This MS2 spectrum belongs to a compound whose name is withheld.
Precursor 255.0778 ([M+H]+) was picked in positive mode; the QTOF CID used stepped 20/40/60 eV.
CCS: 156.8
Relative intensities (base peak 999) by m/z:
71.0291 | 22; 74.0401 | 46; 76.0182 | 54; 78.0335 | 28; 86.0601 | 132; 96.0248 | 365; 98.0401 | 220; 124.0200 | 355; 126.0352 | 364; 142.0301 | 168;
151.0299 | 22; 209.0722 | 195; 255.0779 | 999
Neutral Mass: 254.0703
Precursor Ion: C11H12FN2O4+
Neutral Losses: CH2O2 (formic acid (or H2O + CO)) to 209.0722
Formula: C11H11FN2O4
Rdbe: 7
Groups: carboxylic acid; amide; pyridine; morpholine; aryl fluoride
Smiles: O=C(O)C1COCCN1C(=O)c1cncc(F)c1
Name: 4-(5-fluoropyridine-3-carbonyl)morpholine-3-carboxylic acid
